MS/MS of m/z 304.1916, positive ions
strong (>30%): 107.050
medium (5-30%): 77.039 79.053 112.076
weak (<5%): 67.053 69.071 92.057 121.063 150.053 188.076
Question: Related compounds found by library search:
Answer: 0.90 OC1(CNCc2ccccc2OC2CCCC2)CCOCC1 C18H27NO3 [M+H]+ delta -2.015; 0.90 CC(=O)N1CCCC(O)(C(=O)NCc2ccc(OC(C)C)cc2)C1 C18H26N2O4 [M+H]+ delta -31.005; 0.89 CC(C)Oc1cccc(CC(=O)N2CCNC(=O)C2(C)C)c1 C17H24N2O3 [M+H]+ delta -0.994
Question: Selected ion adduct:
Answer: [M+H]+
Question: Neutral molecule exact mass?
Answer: 303.1834
Question: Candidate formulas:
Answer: C18H25NO3 (+2.9 ppm), C16H22FN5 (-5.3 ppm), C11H22FN7O2 (+8.0 ppm); 12 CHNOPSFCl formulas within 10 ppm
Question: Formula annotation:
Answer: C18H25NO3
Question: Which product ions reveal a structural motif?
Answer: 107.050 = hydroxybenzyl, 77.039 = phenyl
Question: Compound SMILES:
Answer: CC(O)(C(=O)NCc1ccc(OC2CCCC2)cc1)C1CC1
Question: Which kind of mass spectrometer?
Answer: Bruker timsTOF Pro 2
Question: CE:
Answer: 40 eV
Question: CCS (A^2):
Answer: 172.3
